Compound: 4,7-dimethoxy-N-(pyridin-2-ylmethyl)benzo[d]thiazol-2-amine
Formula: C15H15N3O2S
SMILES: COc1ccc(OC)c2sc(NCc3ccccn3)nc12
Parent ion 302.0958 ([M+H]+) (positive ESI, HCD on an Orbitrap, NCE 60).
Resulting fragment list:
65.0385 / 12,
92.0495 / 13 C6H6N+,
93.0572 / 32 C6H7N+,
107.0603 / 27 C6H7N2+,
110.0600 / 74,
169.0193 / 22,
181.0431 / 87 C8H9N2OS+,
182.0271 / 11 C8H8NO2S+,
195.0223 / 100 C8H7N2O2S+,
209.0381 / 42 C9H9N2O2S+,
255.0224 / 53 C13H7N2O2S+,
272.0491 / 69 C13H10N3O2S+
